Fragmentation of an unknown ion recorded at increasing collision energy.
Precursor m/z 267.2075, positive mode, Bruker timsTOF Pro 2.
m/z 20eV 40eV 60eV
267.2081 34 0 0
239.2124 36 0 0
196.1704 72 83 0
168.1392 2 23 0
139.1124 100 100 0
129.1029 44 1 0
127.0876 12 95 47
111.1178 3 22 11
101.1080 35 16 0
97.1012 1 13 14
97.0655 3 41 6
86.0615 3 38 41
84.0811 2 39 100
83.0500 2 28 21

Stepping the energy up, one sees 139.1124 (C9H15O+) lose its lead to 84.0811 (C5H10N+).
Q: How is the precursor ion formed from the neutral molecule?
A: [M+H-H2O]+
Q: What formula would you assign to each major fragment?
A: 239.2124 C14H27N2O+; 196.1704 C12H22NO+; 168.1392 C10H18NO+; 139.1124 C9H15O+; 129.1029 C6H13N2O+; 127.0876 C6H11N2O+; 111.1178 C8H15+; 101.1080 C5H13N2+
Q: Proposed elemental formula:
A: C15H28N2O3
Q: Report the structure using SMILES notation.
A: CCCC(O)(CCC)CC(=O)N1CCCNC(=O)C1C
